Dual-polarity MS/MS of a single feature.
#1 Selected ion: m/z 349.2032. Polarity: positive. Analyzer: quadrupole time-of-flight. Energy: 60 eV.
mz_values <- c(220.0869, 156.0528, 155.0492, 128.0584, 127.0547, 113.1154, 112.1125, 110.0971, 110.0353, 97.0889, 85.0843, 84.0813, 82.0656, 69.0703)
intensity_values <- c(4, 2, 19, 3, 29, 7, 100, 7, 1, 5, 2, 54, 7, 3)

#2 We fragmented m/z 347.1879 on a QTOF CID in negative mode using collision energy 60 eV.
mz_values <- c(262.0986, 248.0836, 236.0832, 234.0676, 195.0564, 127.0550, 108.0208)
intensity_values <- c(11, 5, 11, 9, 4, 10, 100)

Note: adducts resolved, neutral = 348.1959 from 349.2032 as [M+H]+, 348.1952 from 347.1879 as [M-H]-.
FORMULA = C21H24N4O
FRAGMENTS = from the [M-H]- precursor, 262.0986 C16H12N3O-, 236.0832 C14H10N3O-, 234.0676 C14H8N3O-, 127.0550 C10H7-, 108.0208 C4H2N3O-
SMILES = CCN1CCC(n2nccc2NC(=O)c2ccc3ccccc3c2)CC1
NAME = N-[1-(1-ethylpiperidin-4-yl)-1H-pyrazol-5-yl]naphthalene-2-carboxamide
